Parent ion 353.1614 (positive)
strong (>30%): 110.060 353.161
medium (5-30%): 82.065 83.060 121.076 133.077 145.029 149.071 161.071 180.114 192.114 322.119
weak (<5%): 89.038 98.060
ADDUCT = [M+H]+
CANDIDATE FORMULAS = C16H29FO3S2 (-0.3 ppm), C19H20N4O3 (+1.7 ppm), C13H21N8O2P (+4.6 ppm), C17H27F3S2 (+9.9 ppm); 60 CHNOPSFCl formulas within 10 ppm
FORMULA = C19H20N4O3
PRECURSOR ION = C19H21N4O3+
SMILES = CN1C(=O)CC(CNC(=O)c2cc3ccccc3o2)C1c1nccn1C
INSTRUMENT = Bruker timsTOF Pro 2
COLLISION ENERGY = 20/40/60 eV combined
CCS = 188.1
